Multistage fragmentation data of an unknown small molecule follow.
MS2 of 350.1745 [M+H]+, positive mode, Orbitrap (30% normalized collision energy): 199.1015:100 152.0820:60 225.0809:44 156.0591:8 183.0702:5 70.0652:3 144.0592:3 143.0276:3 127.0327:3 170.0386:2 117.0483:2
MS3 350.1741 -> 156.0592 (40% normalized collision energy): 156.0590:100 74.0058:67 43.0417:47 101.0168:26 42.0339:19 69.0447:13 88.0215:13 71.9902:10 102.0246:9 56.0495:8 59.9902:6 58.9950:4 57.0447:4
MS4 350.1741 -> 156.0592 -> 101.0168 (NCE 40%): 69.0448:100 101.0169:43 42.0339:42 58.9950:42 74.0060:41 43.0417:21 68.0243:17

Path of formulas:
C15H24N7OS+ -(C9H14N4O)-> C6H10N3S+ -(C3H5N)-> C3H5N2S+
{"formula": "C15H23N7OS", "smiles": "CCc1nsc(N2CCN(C(=O)Nc3cn(C)nc3CC)CC2)n1"}
